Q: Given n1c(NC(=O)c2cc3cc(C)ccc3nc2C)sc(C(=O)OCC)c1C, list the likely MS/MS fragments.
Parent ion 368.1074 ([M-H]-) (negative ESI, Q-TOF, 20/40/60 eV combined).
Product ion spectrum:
156.082 6 C11H10N-
181.077 7 C12H9N2-
224.083 78
296.087 8 C16H14N3OS-
340.076 5 C17H14N3O3S-
368.108 100 C19H18N3O3S-
CCS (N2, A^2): 198.3
